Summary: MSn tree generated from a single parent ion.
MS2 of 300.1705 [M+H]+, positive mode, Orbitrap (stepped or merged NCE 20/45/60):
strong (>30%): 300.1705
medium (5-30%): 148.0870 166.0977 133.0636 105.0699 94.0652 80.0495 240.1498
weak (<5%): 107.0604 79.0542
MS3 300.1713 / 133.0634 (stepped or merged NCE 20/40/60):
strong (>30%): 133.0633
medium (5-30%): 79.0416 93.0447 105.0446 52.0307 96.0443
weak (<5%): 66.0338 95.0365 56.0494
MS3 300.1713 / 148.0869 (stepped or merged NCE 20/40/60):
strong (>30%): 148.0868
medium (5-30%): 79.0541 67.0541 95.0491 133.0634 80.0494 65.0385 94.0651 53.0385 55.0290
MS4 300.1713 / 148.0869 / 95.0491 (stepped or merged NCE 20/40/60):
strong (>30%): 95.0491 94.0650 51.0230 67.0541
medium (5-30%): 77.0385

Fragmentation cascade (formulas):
C17H22N3O2+, minus C10H15O2 gives C7H7N3+
C17H22N3O2+, minus C9H12O2 gives C8H10N3+
{"formula": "C17H21N3O2", "smiles": "COC(=O)C1CCc2nnc(Cc3ccccc3C)n2CC1"}
